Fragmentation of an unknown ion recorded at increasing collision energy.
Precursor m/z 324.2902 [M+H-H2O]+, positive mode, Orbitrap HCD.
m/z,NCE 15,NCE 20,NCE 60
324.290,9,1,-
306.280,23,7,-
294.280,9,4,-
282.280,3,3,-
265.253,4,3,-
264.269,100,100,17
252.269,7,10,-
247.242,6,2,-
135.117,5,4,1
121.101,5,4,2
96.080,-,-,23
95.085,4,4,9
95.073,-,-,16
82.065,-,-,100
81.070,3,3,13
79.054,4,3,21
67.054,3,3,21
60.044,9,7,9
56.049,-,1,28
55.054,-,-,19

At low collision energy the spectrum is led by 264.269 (C18H34N+); at high energy, 82.065 (C5H8N+) takes over.
{"fragments": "306.280 C20H36NO+, 264.269 C18H34N+, 252.269 C17H34N+, 96.080 C6H10N+, 95.073 C6H9N+, 82.065 C5H8N+, 81.070 C6H9+, 79.054 C6H7+", "formula": "C20H39NO3", "class": "Lipids and lipid-like molecules > Sphingolipids > Ceramides", "smiles": "C(CC=CC(O)C(CO)NC(C)=O)CCCCCCCCCCC", "name": "N-acetylsphingosine"}
